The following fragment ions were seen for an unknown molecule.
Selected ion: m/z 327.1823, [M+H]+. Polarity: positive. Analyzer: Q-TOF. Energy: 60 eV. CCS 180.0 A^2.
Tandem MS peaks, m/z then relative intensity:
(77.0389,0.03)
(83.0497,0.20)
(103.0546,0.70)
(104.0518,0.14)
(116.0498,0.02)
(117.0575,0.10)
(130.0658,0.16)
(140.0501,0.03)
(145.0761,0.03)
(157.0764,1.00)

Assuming [M+H]+, what neutral mass results? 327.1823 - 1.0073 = 326.1750 Da.
Entry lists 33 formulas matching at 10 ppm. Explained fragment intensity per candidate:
C11H22N10S +0.2 ppm, 85%
C18H22N4O2 +2.3 ppm, 94%
C11H19FN10O +7.0 ppm, 93%
C13H20F2N8 -8.8 ppm, 85%
C16H21F3N4 +9.8 ppm, 85%
C18H22N4O2 is favoured by the fragmentation data (+2.3 ppm; RDBE 10).
Product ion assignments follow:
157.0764 C10H9N2+, loss of C8H14N2O2
83.0497 C5H7O+, loss of C13H16N4O
77.0389 C6H5+, loss of C12H18N4O2; phenyl
Substructures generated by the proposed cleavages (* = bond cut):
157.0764 *Cc1ncc(-c2ccccc2)[nH]1
83.0497 *C(=O)C1CC1C
77.0389 *c1ccccc1
The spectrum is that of 3-[(2-methylcyclopropyl)formamido]-N-[(5-phenyl-1H-imidazol-2-yl)methyl]propanamide, C18H22N4O2, SMILES C(CC(=O)NCc1ncc(-c2ccccc2)[nH]1)NC(=O)C1CC1C.
